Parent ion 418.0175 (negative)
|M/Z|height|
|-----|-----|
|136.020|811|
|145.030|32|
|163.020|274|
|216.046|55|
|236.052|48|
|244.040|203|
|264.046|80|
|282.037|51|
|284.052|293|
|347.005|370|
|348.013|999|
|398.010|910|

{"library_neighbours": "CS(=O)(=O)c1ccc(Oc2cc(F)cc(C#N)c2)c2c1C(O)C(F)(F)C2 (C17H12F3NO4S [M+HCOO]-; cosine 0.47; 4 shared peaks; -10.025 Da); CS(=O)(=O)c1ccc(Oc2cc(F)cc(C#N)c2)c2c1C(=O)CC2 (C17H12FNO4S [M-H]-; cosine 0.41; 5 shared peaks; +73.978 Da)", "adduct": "[M-H]-", "neutral_mass": "419.0251", "formula": "C17H10F5NO4S", "precursor_ion": "C17H9F5NO4S-", "fragments": "398.010 C17H8F4NO4S-, 284.052 C16H8F2NO2-, 282.037 C16H6F2NO2-, 264.046 C16H7FNO2-, 236.052 C15H7FNO-, 163.020 C9H4FO2-, 136.020 C7H3FNO-", "rdbe": "11", "smiles": "c1(Oc2cc(F)cc(C#N)c2)ccc(S(=O)(=O)C(F)F)c2c1CC(F)(F)C2O", "name": "(Rac)-PT2399", "instrument": "Orbitrap ID-X, MSn scans merged into one pseudo-MS2", "collision_energy": "NCE 15/20/40/60 merged"}
